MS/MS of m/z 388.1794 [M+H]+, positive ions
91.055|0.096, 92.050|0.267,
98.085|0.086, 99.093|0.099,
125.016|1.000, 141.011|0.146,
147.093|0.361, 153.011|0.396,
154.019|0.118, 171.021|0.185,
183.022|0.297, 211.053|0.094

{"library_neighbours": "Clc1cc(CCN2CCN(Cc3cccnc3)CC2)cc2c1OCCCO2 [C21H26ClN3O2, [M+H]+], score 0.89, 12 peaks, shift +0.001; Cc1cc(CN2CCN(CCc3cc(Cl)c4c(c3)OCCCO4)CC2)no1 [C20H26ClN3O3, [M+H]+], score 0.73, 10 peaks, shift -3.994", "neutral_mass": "387.1714", "formula": "C21H26ClN3O2", "fragments": "183.022 C9H8ClO2+, 171.021 C8H8ClO2+, 153.011 C8H6ClO+, 141.011 C7H6ClO+, 125.016 C7H6Cl+, 99.093 C5H11N2+, 92.050 C6H6N+, 91.055 C7H7+", "smiles": "Clc1cc(CCN2CCN(Cc3ccncc3)CC2)cc2c1OCCCO2", "instrument": "Bruker timsTOF Pro 2", "collision_energy": "60 eV", "ccs": "195.6"}
